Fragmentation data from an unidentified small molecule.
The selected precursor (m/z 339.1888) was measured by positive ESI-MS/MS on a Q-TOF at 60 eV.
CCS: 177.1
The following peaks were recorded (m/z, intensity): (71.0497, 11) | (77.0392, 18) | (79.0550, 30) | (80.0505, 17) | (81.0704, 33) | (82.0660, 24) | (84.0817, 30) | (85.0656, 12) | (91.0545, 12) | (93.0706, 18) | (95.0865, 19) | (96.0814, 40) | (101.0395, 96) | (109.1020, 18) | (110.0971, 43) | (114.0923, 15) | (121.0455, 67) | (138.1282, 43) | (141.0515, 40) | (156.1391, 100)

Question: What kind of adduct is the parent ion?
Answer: [M+H]+
Question: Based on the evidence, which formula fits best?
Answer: C18H24F2N2O2
Question: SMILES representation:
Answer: O=C(NCCc1cc(F)ccc1F)N1CCC(C2CCCO2)CC1
